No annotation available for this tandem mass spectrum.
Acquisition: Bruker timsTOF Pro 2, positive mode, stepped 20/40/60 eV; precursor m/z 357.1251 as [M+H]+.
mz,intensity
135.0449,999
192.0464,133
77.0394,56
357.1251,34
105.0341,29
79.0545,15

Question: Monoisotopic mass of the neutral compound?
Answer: 356.1172
Question: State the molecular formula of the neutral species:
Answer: C19H17FN2O4
Question: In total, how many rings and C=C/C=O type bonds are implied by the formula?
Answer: 12
Question: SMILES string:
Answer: CN(Cc1ccc2c(c1)OCO2)C(=O)c1cc2c(cc1F)NC(=O)CC2
